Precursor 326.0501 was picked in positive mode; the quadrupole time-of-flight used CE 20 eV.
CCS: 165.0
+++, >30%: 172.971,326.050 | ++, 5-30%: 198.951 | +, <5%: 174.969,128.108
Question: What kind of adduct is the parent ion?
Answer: [M+H]+
Question: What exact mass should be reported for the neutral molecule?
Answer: 325.0426
Question: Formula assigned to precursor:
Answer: C13H17BrN3O2+
Question: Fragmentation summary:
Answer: 198.951 C6H4BrN2O+; 172.971 C5H6BrN2+
Question: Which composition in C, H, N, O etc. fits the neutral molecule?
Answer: C13H16BrN3O2
Question: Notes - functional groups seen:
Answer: urea; pyridine; aryl bromide
Question: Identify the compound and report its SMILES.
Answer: CC1(C)OCC2CC21NC(=O)Nc1ccncc1Br
